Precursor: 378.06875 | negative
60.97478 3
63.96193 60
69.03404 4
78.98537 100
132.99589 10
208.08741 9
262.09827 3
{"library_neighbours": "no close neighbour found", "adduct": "[M+Cl]-", "candidate_formulas": "C17H17N3O3S (+0.8 ppm), C15H19F2N3S2 (+1.5 ppm), C12H24Cl2N3O2P (+3.0 ppm); 38 CHNOPSFCl formulas within 5 ppm", "formula": "C17H17N3O3S", "precursor_ion": "C17H17ClN3O3S-", "fragments": "132.99589 C4H5O3S-, 78.98537 CH3O2S-, 63.96193 O2S-", "smiles": "CS(=O)(=O)CCC(=O)Nc1ccc(-n2cnc3ccccc32)cc1", "instrument": "Orbitrap ID-X", "collision_energy": "60% (normalized)"}
